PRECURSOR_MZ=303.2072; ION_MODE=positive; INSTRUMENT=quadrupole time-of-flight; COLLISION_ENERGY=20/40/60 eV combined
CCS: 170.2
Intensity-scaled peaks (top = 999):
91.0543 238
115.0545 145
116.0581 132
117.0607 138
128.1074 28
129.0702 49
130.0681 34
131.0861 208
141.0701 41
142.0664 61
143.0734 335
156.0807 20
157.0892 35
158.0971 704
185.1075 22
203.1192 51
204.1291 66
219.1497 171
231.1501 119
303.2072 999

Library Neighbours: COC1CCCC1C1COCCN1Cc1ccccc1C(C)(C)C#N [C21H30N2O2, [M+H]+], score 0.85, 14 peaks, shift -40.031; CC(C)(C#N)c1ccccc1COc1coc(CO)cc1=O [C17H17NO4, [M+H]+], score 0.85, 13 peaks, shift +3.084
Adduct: [M+H]+
Candidate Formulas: C18H26N2O2 (+1.6 ppm), C8H24F2N8O2 (+3.0 ppm), C13H27ClN6 (+4.5 ppm), C13H26F4N2O (+5.9 ppm), C16H25F3N2 (+9.7 ppm); 11 CHNOPSFCl formulas within 10 ppm
Formula: C18H26N2O2
Groups: alcohol; tertiary amine; nitrile; benzene ring
Smiles: CC(C)(C#N)c1ccccc1CN(CCO)C1CCOCC1
Name: 2-(2-{[(2-hydroxyethyl)(oxan-4-yl)amino]methyl}phenyl)-2-methylpropanenitrile
